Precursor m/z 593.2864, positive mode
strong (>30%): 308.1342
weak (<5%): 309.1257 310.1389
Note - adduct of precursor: [2M+Na]+. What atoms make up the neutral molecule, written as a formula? C16H19N3O2. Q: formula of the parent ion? C32H38N6NaO4+. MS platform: Bruker timsTOF Pro 2. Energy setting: 60 eV. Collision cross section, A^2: 262.1.
